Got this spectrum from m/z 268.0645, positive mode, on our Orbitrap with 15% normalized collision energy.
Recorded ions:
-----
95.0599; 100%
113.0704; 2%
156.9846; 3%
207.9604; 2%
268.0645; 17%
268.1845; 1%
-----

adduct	[M+H]+
neutral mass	267.0575
formula	C12H11ClFN3O
precursor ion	C12H12ClFN3O+
fragments	156.9846 C7H3ClFO+; 95.0599 C5H7N2+
smiles	c1cn(C)nc1CNC(=O)c1ccc(F)cc1Cl
